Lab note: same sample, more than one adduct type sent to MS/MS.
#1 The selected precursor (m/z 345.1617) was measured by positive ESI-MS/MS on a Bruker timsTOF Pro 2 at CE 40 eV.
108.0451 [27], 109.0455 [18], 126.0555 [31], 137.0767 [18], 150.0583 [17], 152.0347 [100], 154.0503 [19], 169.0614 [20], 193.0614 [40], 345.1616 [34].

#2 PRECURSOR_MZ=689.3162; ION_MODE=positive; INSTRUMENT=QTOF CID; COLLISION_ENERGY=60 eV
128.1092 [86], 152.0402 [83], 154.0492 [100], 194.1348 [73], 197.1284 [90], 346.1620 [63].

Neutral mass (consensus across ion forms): 344.1544 from 345.1617 as [M+H]+; 344.1545 from 689.3162 as [2M+H]+
FORMULA: C19H21FN2O3
FRAGMENTS: from the [M+H]+ precursor, 193.0614 C9H9N2O3+, 169.0614 C7H9N2O3+, 154.0503 C7H8NO3+, 152.0347 C7H6NO3+, 126.0555 C6H8NO2+
SMILES: COc1cc(=O)[nH]cc1C(=O)NC1(C(C)(C)c2ccc(F)cc2)CC1
NAME: N-{1-[2-(4-fluorophenyl)propan-2-yl]cyclopropyl}-4-methoxy-6-oxo-1,6-dihydropyridine-3-carboxamide
